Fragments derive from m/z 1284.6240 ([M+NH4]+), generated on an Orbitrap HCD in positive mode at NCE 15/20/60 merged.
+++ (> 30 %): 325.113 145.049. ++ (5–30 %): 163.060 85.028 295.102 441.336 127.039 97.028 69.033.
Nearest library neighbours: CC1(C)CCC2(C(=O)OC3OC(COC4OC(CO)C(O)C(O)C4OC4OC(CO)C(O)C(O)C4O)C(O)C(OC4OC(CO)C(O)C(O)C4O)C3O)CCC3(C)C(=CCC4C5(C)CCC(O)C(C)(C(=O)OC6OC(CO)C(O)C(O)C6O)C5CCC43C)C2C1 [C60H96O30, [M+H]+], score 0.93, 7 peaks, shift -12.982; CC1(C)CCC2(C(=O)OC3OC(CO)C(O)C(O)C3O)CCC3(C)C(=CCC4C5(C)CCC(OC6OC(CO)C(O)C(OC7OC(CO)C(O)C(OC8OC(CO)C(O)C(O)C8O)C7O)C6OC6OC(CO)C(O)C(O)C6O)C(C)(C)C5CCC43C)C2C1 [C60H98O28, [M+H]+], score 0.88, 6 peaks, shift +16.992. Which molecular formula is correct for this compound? C59H94O29. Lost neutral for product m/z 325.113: C47H77NO19. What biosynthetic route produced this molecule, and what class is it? Terpenoids / Triterpenoids. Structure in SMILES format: C12CCC3(C)C(CC=C4C5CC(C)(C)CCC5(C(=O)OC5OC(COC6OC(CO)C(O)C(O)C6OC6OC(CO)C(O)C(O)C6O)C(O)C(OC6OC(CO)C(O)C(O)C6O)C5O)CCC43C)C1(C)CCC(OC1OCC(O)C(O)C1O)C2(C)C(=O)O.
